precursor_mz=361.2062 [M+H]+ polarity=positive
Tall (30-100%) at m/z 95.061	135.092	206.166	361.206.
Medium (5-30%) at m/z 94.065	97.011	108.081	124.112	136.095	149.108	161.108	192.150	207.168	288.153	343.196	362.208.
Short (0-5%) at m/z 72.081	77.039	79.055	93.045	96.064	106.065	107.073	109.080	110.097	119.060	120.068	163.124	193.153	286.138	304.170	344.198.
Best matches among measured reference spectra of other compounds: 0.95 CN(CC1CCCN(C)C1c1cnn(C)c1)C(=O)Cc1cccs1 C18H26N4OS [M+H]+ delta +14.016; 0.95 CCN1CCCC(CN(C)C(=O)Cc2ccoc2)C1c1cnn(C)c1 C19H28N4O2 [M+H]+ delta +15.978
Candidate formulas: C19H28N4OS (+1.5 ppm), C18H30ClFN2O2 (+2.6 ppm), C12H29FN4O7 (-8.6 ppm); 45 CHNOPSFCl formulas within 10 ppm
State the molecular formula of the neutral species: C19H28N4OS
MS2 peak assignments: 288.153 C16H22N3S+, 206.166 C12H20N3+, 192.150 C11H18N3+, 149.108 C9H13N2+, 135.092 C8H11N2+, 124.112 C8H14N+, 97.011 C5H5S+, 95.061 C5H7N2+
Precursor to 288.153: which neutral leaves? C3H7NO
Structure, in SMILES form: CCN1CCCC(CN(C)C(=O)Cc2cccs2)C1c1cnn(C)c1
Name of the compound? N-{[(2R,3S)-1-ethyl-2-(1-methyl-1H-pyrazol-4-yl)piperidin-3-yl]methyl}-N-methyl-2-(thiophen-2-yl)acetamide
Which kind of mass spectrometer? Bruker timsTOF Pro 2
Which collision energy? 20/40/60 eV combined
Collision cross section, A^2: 181.0
